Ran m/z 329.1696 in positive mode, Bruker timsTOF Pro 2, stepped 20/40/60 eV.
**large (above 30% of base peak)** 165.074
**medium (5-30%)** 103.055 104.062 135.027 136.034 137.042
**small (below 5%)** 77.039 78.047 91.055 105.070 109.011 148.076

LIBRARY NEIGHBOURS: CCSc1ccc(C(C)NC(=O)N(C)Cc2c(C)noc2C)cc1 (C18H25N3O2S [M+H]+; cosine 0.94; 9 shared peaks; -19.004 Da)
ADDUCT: [M+H]+
CANDIDATE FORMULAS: C15H27ClF2O3 (+2.0 ppm), C19H24N2OS (+4.2 ppm), C21H22F2O (-4.7 ppm), C17H26FO3P (+6.0 ppm); 42 CHNOPSFCl formulas within 10 ppm
FORMULA: C19H24N2OS
FRAGMENTS: 165.074 C10H13S+, 137.042 C8H9S+, 136.034 C8H8S+, 135.027 C8H7S+, 104.062 C8H8+
SMILES: CCSc1ccc(C(C)NC(=O)C(CN)c2ccccc2)cc1
